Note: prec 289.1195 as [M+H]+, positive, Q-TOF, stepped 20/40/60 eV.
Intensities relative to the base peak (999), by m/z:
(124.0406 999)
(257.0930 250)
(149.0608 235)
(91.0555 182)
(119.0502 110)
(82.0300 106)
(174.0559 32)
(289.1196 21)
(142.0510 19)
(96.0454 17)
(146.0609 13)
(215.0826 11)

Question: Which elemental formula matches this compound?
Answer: C15H16N2O4
Question: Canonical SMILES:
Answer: COC(=O)c1ccccc1CNC(=O)c1nc(C)oc1C
